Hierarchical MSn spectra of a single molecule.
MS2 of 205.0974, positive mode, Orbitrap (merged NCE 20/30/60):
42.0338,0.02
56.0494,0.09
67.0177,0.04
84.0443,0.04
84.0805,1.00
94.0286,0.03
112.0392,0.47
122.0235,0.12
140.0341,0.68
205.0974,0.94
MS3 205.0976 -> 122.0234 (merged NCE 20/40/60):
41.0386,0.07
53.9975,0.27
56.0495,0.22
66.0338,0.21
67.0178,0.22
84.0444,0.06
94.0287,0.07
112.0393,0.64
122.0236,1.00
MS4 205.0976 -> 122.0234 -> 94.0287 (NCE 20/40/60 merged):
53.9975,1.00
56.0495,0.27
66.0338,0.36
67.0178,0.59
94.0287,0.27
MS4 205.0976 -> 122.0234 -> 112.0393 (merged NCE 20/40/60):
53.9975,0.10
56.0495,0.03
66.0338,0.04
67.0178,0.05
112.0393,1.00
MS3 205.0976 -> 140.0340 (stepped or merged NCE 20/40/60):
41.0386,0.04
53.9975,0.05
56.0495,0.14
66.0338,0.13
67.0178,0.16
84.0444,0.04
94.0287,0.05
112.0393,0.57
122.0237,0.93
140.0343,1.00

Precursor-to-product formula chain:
C11H13N2O2+ -(C5H9N)-> C6H4NO2+ -(CO)-> C5H4NO+
{"adduct": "[M+H]+", "formula": "C11H12N2O2", "smiles": "O=C1c2cccnc2OCC2CCCN12"}
